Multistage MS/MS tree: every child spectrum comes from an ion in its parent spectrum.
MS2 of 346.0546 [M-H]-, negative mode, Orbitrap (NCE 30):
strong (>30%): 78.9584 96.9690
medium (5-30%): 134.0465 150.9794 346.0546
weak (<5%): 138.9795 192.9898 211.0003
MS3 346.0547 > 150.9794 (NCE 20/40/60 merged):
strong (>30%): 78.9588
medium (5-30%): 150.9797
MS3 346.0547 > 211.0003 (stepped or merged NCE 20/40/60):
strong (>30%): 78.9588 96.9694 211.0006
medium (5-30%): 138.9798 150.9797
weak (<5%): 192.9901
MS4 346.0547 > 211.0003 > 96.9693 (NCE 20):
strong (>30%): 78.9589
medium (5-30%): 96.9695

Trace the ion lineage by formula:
C10H13N5O7P- -(C7H9N5O2)-> C3H4O5P-
Question: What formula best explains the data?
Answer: C10H14N5O7P
Question: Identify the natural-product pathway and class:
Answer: Carbohydrates > Nucleosides
Question: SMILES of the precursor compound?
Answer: Nc1ncnc2c1ncn2C1OC(COP(=O)(O)O)C(O)C1O
Question: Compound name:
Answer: 5'-adenylic acid
Question: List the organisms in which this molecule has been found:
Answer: Homo sapiens, Caenorhabditis elegans, Phaseolus vulgaris, Arabidopsis thaliana
